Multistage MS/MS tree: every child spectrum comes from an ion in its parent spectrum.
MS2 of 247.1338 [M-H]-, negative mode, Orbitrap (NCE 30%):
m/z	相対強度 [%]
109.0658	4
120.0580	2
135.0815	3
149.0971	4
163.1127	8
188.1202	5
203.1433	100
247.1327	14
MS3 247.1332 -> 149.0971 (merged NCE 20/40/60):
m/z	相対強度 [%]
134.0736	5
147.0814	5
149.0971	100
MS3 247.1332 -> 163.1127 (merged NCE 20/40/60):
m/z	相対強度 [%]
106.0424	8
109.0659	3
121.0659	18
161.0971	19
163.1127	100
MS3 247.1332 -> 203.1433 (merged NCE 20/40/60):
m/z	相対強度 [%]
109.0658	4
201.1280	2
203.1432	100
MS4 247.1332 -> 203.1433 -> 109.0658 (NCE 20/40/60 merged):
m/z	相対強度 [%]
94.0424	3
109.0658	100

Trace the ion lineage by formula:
C15H19O3- -(C5H6O2)-> C10H13O-
C15H19O3- -(C4H4O2)-> C11H15O-
C15H19O3- -(CO2)-> C14H19O- -(C7H10)-> C7H9O-
formula	C15H20O3
smiles	C=C(C(=O)O)C1CCC(C)C2CC(=O)C(C)=C2C1
name	Rupestonic acid
main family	Asteraceae
